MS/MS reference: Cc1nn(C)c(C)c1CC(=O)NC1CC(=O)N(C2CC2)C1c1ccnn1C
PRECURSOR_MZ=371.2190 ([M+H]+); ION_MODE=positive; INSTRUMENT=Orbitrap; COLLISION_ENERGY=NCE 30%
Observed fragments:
123.092 ... 100 C7H11N2+
151.087 ... 14 C8H11N2O+
164.082 ... 9 C8H10N3O+
168.113 ... 9 C8H14N3O+
176.118 ... 13 C10H14N3+
204.113 ... 23 C11H14N3O+
221.140 ... 19 C11H17N4O+
314.161 ... 9 C16H20N5O2+
